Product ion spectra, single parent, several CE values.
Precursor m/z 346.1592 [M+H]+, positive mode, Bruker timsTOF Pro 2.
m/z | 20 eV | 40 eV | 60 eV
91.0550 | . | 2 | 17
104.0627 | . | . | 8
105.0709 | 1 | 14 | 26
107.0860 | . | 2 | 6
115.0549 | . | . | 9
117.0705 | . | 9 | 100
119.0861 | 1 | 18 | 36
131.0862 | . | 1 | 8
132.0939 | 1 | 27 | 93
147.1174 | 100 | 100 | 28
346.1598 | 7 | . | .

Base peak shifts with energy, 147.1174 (C11H15+) first, then 117.0705 (C9H9+) at the top of the ramp.
Main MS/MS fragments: 147.1174 C11H15+, 132.0939 C10H12+, 119.0861 C9H11+, 117.0705 C9H9+, 91.0550 C7H7+
Deduce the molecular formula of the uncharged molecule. C18H23N3O2S
Compound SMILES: CC(C)(C)c1ccc(CSc2nnc(CN3CCCC3=O)o2)cc1
